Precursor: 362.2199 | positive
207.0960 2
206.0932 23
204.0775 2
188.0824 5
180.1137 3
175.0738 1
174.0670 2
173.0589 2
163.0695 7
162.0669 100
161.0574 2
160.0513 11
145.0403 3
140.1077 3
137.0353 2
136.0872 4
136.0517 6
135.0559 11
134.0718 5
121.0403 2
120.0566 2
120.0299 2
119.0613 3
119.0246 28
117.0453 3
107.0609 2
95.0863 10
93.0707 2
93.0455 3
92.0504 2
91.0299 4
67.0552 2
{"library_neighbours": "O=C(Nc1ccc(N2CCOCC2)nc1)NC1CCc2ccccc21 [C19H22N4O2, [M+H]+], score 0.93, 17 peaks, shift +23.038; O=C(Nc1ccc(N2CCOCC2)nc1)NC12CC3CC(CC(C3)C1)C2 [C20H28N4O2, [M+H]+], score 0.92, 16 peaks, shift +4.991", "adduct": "[M+H]+", "formula": "C18H27N5O3", "precursor_ion": "C18H28N5O3+", "fragments": "206.0932 C10H12N3O2+, 188.0824 C10H10N3O+, 162.0669 C8H8N3O+, 160.0513 C8H6N3O+, 136.0517 C6H6N3O+, 135.0559 C7H7N2O+, 119.0246 C6H3N2O+, 95.0863 C7H11+", "rdbe": "8", "smiles": "O=C(Nc1ccc(N2CCOCC2)nc1)NC1CCCCCC1C(N)=O", "instrument": "Bruker timsTOF Pro 2", "collision_energy": "60 eV", "ccs": "196.2"}
